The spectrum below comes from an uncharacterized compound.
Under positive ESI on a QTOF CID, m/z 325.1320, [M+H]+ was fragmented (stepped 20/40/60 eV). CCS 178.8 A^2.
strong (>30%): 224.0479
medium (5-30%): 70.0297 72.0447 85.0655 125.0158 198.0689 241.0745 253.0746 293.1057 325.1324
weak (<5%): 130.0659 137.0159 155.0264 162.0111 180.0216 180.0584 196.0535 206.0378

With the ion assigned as [M+H]+, the free molecule has mass 325.1320 - 1.0073 = 324.1247.
Mass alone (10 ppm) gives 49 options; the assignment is C16H21ClN2O3, error +2.0 ppm, RDBE 7.
Fragments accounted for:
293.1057 C15H18ClN2O2+, loss of methanol (CH4O)
253.0746 C12H14ClN2O2+, loss of C4H8O
241.0745 C11H14ClN2O2+, loss of C5H8O
224.0479 C11H11ClNO2+, loss of C5H11NO
198.0689 C10H13ClNO+, loss of C6H9NO2
125.0158 C7H6Cl+, loss of C9H16N2O3; chlorobenzyl
85.0655 C5H9O+, loss of C11H13ClN2O2
72.0447 C3H6NO+, loss of C13H16ClNO2
70.0297 C3H4NO+, loss of C13H18ClNO2
Bond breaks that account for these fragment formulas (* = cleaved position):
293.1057 *C1(C)CC1NC(=O)N1CCOC(c2cccc(Cl)c2)C1
253.0746 *C(*)NC(=O)N1CCOC(c2cccc(Cl)c2)C1
241.0745 *NC(=O)N1CCOC(c2cccc(Cl)c2)C1
224.0479 *C(=O)N1CCOC(c2cccc(Cl)c2)C1
Our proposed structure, C1CN(C(=O)NC2CC2(C)OC)CC(c2cccc(Cl)c2)O1, matches the formula C16H21ClN2O3.
Stereochemistry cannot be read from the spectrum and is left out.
